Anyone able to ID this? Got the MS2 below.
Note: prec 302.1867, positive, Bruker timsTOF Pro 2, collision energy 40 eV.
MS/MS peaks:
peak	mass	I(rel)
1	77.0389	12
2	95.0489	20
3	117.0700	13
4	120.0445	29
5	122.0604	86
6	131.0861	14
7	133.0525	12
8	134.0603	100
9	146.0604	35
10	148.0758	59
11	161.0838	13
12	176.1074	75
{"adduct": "[M+H]+", "formula": "C17H23N3O2", "groups": "aniline nitrogen; benzene ring", "smiles": "CC(C)Cc1noc(CNc2ccccc2OCC2CC2)n1"}
